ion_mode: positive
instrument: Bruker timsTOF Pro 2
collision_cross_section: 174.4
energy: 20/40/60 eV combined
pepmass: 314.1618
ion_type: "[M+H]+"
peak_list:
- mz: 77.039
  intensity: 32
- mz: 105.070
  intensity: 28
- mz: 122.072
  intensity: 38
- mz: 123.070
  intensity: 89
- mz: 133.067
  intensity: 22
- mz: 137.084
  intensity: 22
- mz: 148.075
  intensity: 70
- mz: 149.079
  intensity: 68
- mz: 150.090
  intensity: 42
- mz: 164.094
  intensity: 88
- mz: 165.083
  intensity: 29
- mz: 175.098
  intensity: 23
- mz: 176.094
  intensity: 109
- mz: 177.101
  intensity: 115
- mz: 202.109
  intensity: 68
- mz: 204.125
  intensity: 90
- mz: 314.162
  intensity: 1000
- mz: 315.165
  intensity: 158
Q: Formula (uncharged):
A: C16H19N5O2
Q: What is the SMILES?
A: CCc1cc(NCC(O)COc2ccccc2)n2ncnc2n1
